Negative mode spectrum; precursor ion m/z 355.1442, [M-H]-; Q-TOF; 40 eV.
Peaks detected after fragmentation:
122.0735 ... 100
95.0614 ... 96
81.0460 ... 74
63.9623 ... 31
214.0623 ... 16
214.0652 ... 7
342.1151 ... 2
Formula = C15H24N4O4S
Smiles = COC1(CNC(=O)N2CCS(=O)(=O)CC2c2cnn(C)c2)CCC1
Name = N-[(1-methoxycyclobutyl)methyl]-3-(1-methyl-1H-pyrazol-4-yl)-1,1-dioxo-1lambda6-thiomorpholine-4-carboxamide
